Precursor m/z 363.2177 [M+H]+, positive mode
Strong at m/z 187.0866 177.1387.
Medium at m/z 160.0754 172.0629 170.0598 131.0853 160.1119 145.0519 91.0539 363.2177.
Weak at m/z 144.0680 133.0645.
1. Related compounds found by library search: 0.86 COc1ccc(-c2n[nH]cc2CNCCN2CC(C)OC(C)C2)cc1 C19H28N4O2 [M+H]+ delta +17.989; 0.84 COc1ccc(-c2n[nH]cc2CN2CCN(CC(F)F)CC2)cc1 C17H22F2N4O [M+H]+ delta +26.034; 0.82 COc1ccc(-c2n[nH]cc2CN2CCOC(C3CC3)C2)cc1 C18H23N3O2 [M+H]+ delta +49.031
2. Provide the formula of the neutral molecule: C22H26N4O
3. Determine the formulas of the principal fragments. 187.0866 C11H11N2O+; 177.1387 C11H17N2+; 172.0629 C10H8N2O+; 170.0598 C11H8NO+; 131.0853 C10H11+
4. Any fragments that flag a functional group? 91.0539 = benzyl/tropylium
5. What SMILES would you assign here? COc1ccc(-c2[nH]ncc2CN2CC(CN)C(c3ccccc3)C2)cc1
6. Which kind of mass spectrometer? Orbitrap ID-X
7. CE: NCE 20/30/60 merged
